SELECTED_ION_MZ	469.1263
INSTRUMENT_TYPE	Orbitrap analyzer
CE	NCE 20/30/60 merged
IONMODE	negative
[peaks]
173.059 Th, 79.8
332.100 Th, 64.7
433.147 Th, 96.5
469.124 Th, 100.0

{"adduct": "[M+Cl]-", "neutral_mass": "434.1566", "precursor_ion": "C21H21ClF3N4O3-", "fragments": "433.147 C21H20F3N4O3-", "neutral_losses": "ClH (hydrogen chloride) to 433.147", "formula": "C21H21F3N4O3", "rdbe": "12", "groups": "amide; alcohol; aniline nitrogen; benzene ring; trifluoromethyl", "smiles": "Cc1nc2ccc(NCc3cccc(C(F)(F)F)c3)cc2n(CCNC(=O)CO)c1=O"}
